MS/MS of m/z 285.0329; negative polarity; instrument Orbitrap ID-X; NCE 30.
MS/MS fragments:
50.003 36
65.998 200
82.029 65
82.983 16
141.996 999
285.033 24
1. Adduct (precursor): [M-H]-
2. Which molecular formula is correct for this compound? C14H10N2O3S
3. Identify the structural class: Indoles and derivatives / Indolecarboxylic acids and derivatives
4. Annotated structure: O=C(c1nc(C(=O)OC)cs1)c1c[nH]c2ccccc12
